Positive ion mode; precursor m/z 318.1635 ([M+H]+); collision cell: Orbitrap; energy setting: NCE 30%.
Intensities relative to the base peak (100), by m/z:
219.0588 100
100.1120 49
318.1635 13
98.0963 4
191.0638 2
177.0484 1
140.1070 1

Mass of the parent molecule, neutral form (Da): 317.1562. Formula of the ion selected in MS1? C17H24N3OS+. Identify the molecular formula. C17H23N3OS. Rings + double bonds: 8. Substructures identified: amide; thioether; benzene ring; imidazole. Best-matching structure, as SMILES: Cc1cc2nc(SCC(=O)N3CCCCCC3)[nH]c2cc1C.
